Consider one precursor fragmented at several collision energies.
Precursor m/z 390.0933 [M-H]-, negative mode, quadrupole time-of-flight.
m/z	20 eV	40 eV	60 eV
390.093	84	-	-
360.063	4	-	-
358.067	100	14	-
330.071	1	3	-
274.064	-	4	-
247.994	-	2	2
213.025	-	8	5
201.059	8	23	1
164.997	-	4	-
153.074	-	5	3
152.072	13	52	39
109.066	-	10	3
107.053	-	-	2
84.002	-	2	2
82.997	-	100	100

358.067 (C19H17ClNO2S-) rules the low-energy spectrum, and 82.997 (C4H3S-) rules the high-energy one.
Fragmentation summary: 358.067 C19H17ClNO2S-, 152.072 C8H10NO2-, 109.066 C7H9O-, 82.997 C4H3S-
Empirical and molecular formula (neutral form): C20H22ClNO3S
Deduced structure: COC(=O)C1CCCC(C(=O)NC(c2ccc(Cl)cc2)c2cccs2)C1
